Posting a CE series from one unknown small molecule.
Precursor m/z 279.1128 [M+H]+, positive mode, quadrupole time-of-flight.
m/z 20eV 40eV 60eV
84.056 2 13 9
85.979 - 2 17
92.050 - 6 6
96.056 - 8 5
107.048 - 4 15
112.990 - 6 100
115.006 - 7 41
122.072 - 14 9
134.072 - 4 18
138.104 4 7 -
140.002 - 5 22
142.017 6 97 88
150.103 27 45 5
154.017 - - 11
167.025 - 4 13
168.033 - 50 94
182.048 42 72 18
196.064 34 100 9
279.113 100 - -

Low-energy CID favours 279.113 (C12H16ClN6+), whereas high-energy CID favours 112.990 (C4H2ClN2+).
1. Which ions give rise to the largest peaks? 196.064 C9H11ClN3+; 182.048 C8H9ClN3+; 168.033 C7H7ClN3+; 167.025 C7H6ClN3+; 154.017 C6H5ClN3+; 150.103 C8H12N3+; 142.017 C5H5ClN3+; 140.002 C5H3ClN3+
2. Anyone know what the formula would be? C12H15ClN6
3. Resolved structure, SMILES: Cc1nc(C2CCCCN2c2ncc(Cl)cn2)n[nH]1
4. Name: 5-chloro-2-[2-(5-methyl-1H-1,2,4-triazol-3-yl)piperidin-1-yl]pyrimidine
